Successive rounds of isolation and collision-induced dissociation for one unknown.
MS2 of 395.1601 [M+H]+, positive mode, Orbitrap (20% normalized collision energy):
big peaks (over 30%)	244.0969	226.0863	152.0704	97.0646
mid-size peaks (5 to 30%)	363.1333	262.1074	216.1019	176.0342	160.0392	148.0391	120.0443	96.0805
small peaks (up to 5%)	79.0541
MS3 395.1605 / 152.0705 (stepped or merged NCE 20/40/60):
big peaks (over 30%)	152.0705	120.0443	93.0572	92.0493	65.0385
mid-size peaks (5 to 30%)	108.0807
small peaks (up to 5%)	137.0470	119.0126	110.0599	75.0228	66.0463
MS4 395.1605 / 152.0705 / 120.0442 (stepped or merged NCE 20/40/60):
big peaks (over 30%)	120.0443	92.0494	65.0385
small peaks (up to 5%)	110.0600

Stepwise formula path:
C22H23N2O5+, minus C14H13NO3 gives C8H10NO2+, minus CH4O gives C7H6NO+
1. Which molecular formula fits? C22H22N2O5
2. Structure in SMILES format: c1(NC(=O)CCCCCN2C(=O)c3ccccc3C2=O)ccc(C(=O)OC)cc1
